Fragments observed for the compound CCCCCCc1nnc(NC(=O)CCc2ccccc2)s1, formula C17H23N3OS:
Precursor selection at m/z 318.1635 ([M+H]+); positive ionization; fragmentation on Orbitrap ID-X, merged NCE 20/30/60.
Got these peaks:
[43.0289,2] [75.0008,27] [91.0539,2](C7H7+) [95.0852,3] [105.0696,11](C8H9+) [115.0196,2](C3H5N3S+) [186.1059,100](C8H16N3S+) [318.1642,51]
